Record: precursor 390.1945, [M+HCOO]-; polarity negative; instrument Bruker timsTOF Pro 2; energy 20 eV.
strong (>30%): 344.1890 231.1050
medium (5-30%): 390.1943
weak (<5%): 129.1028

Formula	C18H24FN5O
Smiles	CCC(C)(C)NC(=O)NC1CCc2nnc(-c3ccc(F)cc3)n2C1
